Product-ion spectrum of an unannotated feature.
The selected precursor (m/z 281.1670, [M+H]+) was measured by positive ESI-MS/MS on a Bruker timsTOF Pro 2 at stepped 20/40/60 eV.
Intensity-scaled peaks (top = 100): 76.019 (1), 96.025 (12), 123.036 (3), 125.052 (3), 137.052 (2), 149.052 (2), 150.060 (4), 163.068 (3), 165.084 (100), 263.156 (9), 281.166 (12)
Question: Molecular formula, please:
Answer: C15H21FN2O2
Question: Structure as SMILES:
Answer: CC1(O)CCOCC1C1CCCN1c1ccc(F)cn1
